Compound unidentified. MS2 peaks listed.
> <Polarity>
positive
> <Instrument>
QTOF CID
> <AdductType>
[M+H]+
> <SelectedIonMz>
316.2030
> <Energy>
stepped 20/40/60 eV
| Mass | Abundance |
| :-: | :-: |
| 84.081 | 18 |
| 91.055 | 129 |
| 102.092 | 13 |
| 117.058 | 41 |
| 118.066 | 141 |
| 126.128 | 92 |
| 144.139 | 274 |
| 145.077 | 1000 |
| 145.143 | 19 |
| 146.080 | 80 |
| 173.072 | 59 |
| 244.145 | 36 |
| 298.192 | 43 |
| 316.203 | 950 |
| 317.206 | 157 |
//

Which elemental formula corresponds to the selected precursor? C18H26N3O2+. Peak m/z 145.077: C9H9N2+. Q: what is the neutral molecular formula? C18H25N3O2. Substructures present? amide, benzene ring, morpholine, pyrazole. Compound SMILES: CCC1CN(C(=O)Cc2nn(C)c3ccccc23)CC(CC)O1.
